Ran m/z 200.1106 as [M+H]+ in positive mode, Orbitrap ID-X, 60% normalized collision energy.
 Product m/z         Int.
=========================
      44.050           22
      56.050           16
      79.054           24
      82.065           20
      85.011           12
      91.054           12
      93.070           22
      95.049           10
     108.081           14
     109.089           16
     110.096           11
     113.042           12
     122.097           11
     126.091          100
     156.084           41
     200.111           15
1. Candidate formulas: C10H17NOS (+1.2 ppm)
2. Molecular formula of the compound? C10H17NOS
3. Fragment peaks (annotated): 156.084 C8H14NS+, 126.091 C7H12NO+, 109.089 C7H11N+, 93.070 C7H9+, 82.065 C5H8N+, 79.054 C6H7+, 56.050 C3H6N+, 44.050 C2H6N+
4. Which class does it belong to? Azaspirodecane derivatives
5. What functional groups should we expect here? tertiary amine, thioether, piperidine
6. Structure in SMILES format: CC1OC2(CS1)CN1CCC2CC1
7. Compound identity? Cevimeline
